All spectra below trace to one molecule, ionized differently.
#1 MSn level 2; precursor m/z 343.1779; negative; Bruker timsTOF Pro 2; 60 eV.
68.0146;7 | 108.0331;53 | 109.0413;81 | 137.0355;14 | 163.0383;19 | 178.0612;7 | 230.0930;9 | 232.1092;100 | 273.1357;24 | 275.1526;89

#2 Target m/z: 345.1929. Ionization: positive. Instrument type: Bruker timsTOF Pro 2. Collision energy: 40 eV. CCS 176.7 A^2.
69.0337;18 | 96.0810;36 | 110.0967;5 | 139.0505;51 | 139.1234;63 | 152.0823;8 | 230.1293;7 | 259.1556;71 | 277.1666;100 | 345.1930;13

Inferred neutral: 344.1852 from 343.1779 as [M-H]-, 344.1856 from 345.1929 as [M+H]+
Formula: C18H24N4O3
Fragments: from the [M-H]- precursor, 275.1526 C14H19N4O2-; 273.1357 C14H17N4O2-; 232.1092 C12H14N3O2-; 109.0413 C5H5N2O-; 108.0331 C5H4N2O-
Smiles: C1N(C(=O)C2CC2)CC2(C)CN(C(=O)c3cc(=O)[nH]c(C)n3)CC12C
